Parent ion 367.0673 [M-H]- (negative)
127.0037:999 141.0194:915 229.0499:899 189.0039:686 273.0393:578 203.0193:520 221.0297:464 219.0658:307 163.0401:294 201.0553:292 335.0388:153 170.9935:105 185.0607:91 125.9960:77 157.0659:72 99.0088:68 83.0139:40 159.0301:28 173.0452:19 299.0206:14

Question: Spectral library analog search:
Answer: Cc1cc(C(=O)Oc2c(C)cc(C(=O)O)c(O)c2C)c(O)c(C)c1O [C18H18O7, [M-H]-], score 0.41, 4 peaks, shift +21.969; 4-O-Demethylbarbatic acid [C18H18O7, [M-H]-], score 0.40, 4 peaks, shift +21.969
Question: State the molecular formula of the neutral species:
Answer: C16H16O10
Question: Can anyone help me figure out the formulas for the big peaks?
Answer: 273.0393 C14H9O6-; 229.0499 C13H9O4-; 221.0297 C7H9O8-; 219.0658 C12H11O4-; 203.0193 C7H7O7-; 189.0039 C6H5O7-; 141.0194 C6H5O4-; 127.0037 C5H3O4-
Question: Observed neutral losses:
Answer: C9H6O2 (a coumaroyl unit) to 221.0297
Question: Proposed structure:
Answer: COC(=O)C(O)(CC(=O)O)C(OC(=O)C=Cc1ccc(O)cc1)C(=O)O
Question: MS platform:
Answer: Orbitrap ID-X
Question: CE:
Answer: 15% (normalized)
